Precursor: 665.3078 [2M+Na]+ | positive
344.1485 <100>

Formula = C18H19N5O
Precursor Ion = C36H38N10NaO2+
Instrument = Bruker timsTOF Pro 2
Collision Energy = stepped 20/40/60 eV
Ccs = 276.8
